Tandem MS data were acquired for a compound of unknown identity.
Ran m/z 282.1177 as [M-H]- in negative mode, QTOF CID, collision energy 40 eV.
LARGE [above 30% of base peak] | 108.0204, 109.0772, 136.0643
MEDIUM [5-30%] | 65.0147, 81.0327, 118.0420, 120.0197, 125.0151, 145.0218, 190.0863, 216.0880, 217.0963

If [M-H]- is correct, the neutral compound is 282.1177 + 1.0073 = 283.1250 Da.
For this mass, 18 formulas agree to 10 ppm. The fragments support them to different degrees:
C12H15F2N5O +1.8 ppm, 100%
C9H16F3N5O2 -2.2 ppm, 77%
C8H22N5O2PS +6.3 ppm, 81%
On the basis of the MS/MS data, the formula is C12H15F2N5O (+1.8 ppm; 7 rings and double bonds).
Fragment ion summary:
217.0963 C10H11N5O-, loss of C2H3F2
216.0880 C10H10N5O-, loss of C2H4F2
120.0197 C5H2N3O-, loss of C7H12F2N2
109.0772 C6H9N2-, loss of C6H5F2N3O
108.0204 C4H2N3O-, loss of C8H12F2N2
65.0147 C3HN2-, loss of C9H13F2N3O
Product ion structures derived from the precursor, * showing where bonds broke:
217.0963 *n1cc(NC(=O)c2cc(C(C)C)[nH]n2)cn1
216.0880 *n1cc(NC(=O)c2cc(C(C)C)[nH]n2)cn1
120.0197 *Cn1cc(NC(*)=O)cn1
109.0772 *c1cc(C(C)C)[nH]n1
The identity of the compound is CC(C)c1cc(C(=O)Nc2cnn(CC(F)F)c2)n[nH]1, formula C12H15F2N5O.
